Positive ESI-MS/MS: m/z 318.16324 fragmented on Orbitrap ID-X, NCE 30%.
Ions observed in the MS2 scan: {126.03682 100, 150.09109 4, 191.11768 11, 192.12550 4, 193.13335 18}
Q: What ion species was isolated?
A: [M+H]+
Q: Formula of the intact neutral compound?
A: C17H23N3OS
Q: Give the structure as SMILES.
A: COc1ccccc1N1CCN(Cc2sc(C)nc2C)CC1
